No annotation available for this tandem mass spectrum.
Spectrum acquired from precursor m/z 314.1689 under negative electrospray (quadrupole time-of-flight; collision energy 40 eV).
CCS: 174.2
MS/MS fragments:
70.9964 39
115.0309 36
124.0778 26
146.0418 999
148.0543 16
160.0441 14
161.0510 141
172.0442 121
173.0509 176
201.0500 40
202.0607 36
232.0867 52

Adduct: [M-H]-
Neutral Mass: 315.1747
Fragments: 173.0509 C10H6FN2-; 161.0510 C9H6FN2-; 146.0418 C9H5FN-
Formula: C18H22FN3O
Rdbe: 9
Smiles: CN(C(=O)CNc1ccnc2cc(F)ccc12)C1CCCCC1
